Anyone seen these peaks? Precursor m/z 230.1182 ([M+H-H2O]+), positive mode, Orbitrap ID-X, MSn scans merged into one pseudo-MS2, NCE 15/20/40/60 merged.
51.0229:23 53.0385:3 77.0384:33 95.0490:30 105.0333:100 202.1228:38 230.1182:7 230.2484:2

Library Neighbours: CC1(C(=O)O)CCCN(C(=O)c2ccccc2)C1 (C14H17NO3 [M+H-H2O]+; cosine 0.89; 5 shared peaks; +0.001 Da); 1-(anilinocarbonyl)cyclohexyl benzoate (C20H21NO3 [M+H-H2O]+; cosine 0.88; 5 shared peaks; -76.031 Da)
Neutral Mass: 247.1208
Candidate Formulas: C7H17N7OS (-0.2 ppm), C11H18FNO4 (-2.0 ppm), C14H17NO3 (+2.6 ppm); 4 CHNOPSFCl formulas within 5 ppm
Formula: C14H17NO3
Fragments: 202.1228 C13H16NO+; 105.0333 C7H5O+; 77.0384 C6H5+
Smiles: c1(C(=O)N2CCCCC2(C)C(=O)O)ccccc1
